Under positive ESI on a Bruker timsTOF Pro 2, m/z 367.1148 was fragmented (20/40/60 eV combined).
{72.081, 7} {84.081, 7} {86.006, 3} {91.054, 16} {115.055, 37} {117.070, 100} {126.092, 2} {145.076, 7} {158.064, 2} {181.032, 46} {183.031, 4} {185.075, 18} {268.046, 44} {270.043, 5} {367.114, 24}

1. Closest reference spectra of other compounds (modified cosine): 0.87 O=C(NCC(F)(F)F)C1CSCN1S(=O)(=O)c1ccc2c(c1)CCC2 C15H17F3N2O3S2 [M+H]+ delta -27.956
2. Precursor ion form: [M+H]+
3. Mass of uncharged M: 366.1072
4. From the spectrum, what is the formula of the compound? C17H22N2O3S2
5. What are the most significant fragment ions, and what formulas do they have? 268.046 C12H14NO2S2+; 185.075 C8H13N2OS+; 181.032 C9H9O2S+; 117.070 C9H9+; 115.055 C9H7+
6. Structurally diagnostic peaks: 91.054 = benzyl/tropylium
7. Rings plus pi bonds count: 8
8. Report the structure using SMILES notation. CN(C(=O)C1CSCN1S(=O)(=O)c1ccc2c(c1)CCC2)C1CC1
